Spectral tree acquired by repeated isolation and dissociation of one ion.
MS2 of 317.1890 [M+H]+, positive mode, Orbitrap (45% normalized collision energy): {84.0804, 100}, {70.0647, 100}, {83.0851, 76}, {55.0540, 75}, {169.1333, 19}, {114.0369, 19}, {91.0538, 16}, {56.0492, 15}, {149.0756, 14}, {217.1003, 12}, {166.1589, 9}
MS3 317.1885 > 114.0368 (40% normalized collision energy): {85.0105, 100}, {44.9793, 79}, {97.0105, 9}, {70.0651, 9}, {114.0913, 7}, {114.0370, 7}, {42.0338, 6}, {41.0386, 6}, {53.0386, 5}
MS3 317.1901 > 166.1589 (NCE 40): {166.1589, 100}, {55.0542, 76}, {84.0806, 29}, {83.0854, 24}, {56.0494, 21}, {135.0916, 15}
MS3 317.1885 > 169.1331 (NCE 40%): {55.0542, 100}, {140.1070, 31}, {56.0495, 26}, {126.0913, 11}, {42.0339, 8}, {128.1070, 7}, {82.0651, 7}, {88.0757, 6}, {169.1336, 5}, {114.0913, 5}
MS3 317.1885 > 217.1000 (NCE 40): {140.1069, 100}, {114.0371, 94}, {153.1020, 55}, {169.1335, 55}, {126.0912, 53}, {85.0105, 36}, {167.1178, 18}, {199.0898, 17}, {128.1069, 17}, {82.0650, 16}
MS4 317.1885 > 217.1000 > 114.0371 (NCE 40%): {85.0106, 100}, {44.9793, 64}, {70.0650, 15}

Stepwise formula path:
C15H29N2O3S+ -(C10H21NO3)-> C5H8NS+
C15H29N2O3S+ -(C6H12O2S)-> C9H17N2O+
C15H29N2O3S+ -(C6H12O)-> C9H17N2O2S+ -(C4H9NO2)-> C5H8NS+
Q: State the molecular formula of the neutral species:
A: C15H28N2O3S
Q: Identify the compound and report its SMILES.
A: O=S(=O)(C1CCCCC1)N1CCC(N2CCOCC2)CC1
